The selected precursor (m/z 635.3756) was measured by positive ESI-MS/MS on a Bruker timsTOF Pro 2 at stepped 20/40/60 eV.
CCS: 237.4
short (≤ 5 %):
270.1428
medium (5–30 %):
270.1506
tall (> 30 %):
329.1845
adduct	[2M+Na]+
formula	C17H26N2O3
fragments	329.1845 C17H26N2NaO3+, 270.1506 C17H20NO2+
name	2-{1-[2-(2,6-dimethylphenoxy)ethyl]-3-hydroxypiperidin-3-yl}acetamide
smiles	Cc1cccc(C)c1OCCN1CCCC(O)(CC(N)=O)C1
